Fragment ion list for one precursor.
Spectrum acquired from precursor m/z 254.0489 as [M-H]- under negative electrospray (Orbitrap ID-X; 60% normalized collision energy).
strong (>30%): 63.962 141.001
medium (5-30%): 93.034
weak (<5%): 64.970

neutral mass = 255.0565
precursor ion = C11H12NO4S-
fragments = 141.001 C6H5O2S-, 63.962 O2S-
formula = C11H13NO4S
rdbe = 6
class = Carboxylic acids and derivatives
groups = carboxylic acid; sulfonamide; benzene ring; pyrrolidine
smiles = O=C(O)C1CCCN1S(=O)(=O)c1ccccc1
